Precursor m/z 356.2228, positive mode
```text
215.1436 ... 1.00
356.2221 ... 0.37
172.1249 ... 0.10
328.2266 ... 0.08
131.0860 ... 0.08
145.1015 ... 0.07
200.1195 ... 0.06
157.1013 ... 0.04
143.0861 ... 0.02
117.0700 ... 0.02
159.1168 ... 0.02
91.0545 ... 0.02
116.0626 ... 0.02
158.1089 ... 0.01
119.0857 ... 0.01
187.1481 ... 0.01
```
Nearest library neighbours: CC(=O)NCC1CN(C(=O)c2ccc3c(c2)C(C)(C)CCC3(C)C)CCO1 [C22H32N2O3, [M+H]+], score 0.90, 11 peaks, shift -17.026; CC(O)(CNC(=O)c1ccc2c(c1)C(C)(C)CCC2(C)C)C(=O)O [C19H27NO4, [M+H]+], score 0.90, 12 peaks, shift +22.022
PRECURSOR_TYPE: [M+H-NH3]+
Formulas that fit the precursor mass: C22H32N2O3 (+2.1 ppm), C16H33N6O2P (+4.9 ppm), C11H32N8O6 (-6.5 ppm), C27H32O (-8.7 ppm); 30 CHNOPSFCl formulas within 10 ppm
Empirical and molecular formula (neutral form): C22H32N2O3
State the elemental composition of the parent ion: C22H30NO3+
SMILES: CC1(C)CCC(C)(C)c2cc(C(=O)NCC3(C(N)=O)CCOCC3)ccc21
Instrument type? Bruker timsTOF Pro 2
Energy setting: stepped 20/40/60 eV
Collision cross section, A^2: 195.0
